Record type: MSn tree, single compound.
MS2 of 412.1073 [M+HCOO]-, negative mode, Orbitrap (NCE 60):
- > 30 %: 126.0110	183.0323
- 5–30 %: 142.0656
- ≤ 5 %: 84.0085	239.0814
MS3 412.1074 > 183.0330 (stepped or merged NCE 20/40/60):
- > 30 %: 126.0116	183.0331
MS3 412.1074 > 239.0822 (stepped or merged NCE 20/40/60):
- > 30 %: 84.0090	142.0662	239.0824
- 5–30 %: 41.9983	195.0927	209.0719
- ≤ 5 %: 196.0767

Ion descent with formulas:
C21H19ClN3O4- -(C13H11NO3)-> C8H8ClN2O-
C21H19ClN3O4- -(C7H8ClNO2)-> C14H11N2O2-
Q: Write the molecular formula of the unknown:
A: C20H18ClN3O2
Q: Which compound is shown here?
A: N-{[(4-chlorophenyl)carbamoyl]methyl}-3-(quinolin-2-yl)propanamide
Q: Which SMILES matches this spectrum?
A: O=C(CCc1ccc2ccccc2n1)NCC(=O)Nc1ccc(Cl)cc1
